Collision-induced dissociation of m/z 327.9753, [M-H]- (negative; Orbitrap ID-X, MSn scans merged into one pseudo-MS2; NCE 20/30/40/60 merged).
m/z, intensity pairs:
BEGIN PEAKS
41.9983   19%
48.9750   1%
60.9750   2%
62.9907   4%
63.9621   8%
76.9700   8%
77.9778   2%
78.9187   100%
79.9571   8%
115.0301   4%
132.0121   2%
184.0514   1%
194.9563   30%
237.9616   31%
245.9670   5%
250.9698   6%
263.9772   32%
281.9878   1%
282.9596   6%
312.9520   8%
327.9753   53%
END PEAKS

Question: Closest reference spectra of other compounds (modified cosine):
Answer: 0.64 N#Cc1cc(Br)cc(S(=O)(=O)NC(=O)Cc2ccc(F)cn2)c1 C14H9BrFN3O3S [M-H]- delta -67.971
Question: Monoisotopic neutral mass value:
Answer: 328.9834
Question: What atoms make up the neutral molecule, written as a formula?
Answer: C11H12BrN3O2S
Question: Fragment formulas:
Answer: 312.9520 C10H8BrN3O2S-; 263.9772 C10H7BrN3O-; 245.9670 C10H5BrN3-; 237.9616 C8H5BrN3O-; 194.9563 C7H4BrN2-; 78.9187 Br-; 62.9907 CH3OS-; 41.9983 CNO-
Question: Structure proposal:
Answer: C[S+]([O-])CCNC(=O)c1ccc2c(Br)cnn2c1
